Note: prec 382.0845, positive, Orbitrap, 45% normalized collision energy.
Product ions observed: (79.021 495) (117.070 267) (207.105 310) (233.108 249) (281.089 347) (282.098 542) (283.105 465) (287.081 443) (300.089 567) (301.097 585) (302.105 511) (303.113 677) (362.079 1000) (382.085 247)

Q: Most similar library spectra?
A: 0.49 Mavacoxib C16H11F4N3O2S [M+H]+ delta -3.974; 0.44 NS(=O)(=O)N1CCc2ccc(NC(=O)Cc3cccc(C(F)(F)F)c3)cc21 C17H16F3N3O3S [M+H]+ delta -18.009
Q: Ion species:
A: [M+H]+
Q: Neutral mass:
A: 381.0759
Q: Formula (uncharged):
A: C17H14F3N3O2S
Q: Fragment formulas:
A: 362.079 C17H14F2N3O2S+; 303.113 C17H14F3N2+; 301.097 C17H12F3N2+
Q: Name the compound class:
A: Azoles / Pyrazoles
Q: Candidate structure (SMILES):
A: Cc1ccc(-c2cc(C(F)(F)F)nn2-c2ccc(S(N)(=O)=O)cc2)cc1
Q: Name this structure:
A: celecoxib
